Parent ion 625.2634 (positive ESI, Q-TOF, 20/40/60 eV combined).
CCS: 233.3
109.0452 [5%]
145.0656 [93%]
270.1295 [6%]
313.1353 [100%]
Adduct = [2M+H]+
Formula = C18H17FN2O2
Fragments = 109.0452 C7H6F+
Rdbe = 11
Groups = urea; benzene ring; aryl fluoride
Smiles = CC12CC(NC(=O)N1Cc1ccccc1F)c1ccccc1O2
